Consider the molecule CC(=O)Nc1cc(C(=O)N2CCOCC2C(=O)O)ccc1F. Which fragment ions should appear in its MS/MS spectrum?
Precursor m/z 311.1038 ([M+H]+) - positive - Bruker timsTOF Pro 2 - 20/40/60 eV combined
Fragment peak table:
strong (>30%): 180.046 [C9H7FNO2+] 110.041 [C6H5FN+]
medium (5-30%): 138.036 [C7H5FNO+] 90.034 152.051 [C8H7FNO+]
weak (<5%): 83.030 265.099 [C13H14FN2O3+]
